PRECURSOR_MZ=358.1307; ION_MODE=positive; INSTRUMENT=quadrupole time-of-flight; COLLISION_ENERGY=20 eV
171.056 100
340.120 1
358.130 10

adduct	[M+H]+
formula	C20H15N5O2
smiles	O=C(Nc1ccc(Oc2ncccn2)cc1)c1ccn(-c2ccccc2)n1
